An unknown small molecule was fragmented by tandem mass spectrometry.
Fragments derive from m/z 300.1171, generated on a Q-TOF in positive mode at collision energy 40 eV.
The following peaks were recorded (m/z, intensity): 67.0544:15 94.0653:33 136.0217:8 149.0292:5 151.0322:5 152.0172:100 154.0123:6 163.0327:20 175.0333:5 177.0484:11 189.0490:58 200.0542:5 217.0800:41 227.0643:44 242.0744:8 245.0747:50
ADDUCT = [M+H]+
FORMULA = C16H17N3OS
GROUPS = amide; aniline nitrogen; benzene ring; piperidine; thiazole; alkyne
SMILES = C#CCNC(=O)C1CCCN(c2nc3ccccc3s2)C1
